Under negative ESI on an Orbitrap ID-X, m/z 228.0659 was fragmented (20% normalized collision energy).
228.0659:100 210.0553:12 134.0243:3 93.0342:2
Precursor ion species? [M-H]-. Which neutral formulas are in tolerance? C8H12ClN5O (+0.6 ppm), C11H13F2NS (-2.2 ppm), C13H11NO3 (-3.1 ppm), C5H13ClFN5O2 (-4.4 ppm); 7 CHNOPSFCl formulas within 5 ppm. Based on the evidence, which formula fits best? C13H11NO3. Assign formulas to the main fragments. 210.0553 C13H8NO2-. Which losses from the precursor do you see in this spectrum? H2O (water) to 210.0553. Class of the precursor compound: Anilides. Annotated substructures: amide; phenol; benzene ring. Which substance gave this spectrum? osalmid. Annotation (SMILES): O=C(Nc1ccc(O)cc1)c1ccccc1O.
